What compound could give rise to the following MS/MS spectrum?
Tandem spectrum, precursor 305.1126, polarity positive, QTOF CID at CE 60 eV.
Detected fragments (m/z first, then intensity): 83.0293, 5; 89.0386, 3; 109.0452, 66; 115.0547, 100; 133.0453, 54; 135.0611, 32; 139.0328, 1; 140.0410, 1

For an [M+H]+ ion, the uncharged species has mass 305.1126 - 1.0073 = 304.1053 Da.
Mass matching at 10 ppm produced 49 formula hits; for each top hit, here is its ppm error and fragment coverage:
C16H17FN2OS +2.5 ppm, 100%
C14H19F2O3P +4.4 ppm, 100%
C13H15F3N2O3 +6.1 ppm, 100%
C18H18ClFO +7.6 ppm, 100%
C9H14F2N8S +7.6 ppm, 100%
The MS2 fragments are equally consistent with C16H17FN2OS and with C14H19F2O3P; C16H17FN2OS is the formula (+2.5 ppm, RDBE 9).
Assign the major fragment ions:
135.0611 C9H8F+, loss of C7H10N2OS
133.0453 C9H6F+, loss of C7H12N2OS
115.0547 C9H7+, loss of C7H11FN2OS
109.0452 C7H6F+, loss of C9H12N2OS; fluorobenzyl
89.0386 C7H5+, loss of C9H13FN2OS
These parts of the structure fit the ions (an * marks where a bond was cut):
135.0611 *C1(c2ccc(F)cc2)CC1
133.0453 *C1(c2ccc(F)cc2)CC1
115.0547 *c1ccc(C2(*)CC2)cc1
Confirmed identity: 1-(4-fluorophenyl)-N-[4-(propan-2-yl)-1,3-thiazol-2-yl]cyclopropane-1-carboxamide, C16H17FN2OS, s1cc(C(C)C)nc1NC(=O)C1(c2ccc(F)cc2)CC1
